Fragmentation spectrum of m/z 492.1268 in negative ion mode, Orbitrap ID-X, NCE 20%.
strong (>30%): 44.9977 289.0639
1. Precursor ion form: [M+HCOO]-
2. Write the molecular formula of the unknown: C21H25N3O4S2
3. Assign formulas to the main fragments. 289.0639 C14H13N2O3S-
4. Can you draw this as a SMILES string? CCOc1ccc(-n2c(SCC(=O)NCC3CCCO3)nc3c(c2=O)SCC3)cc1
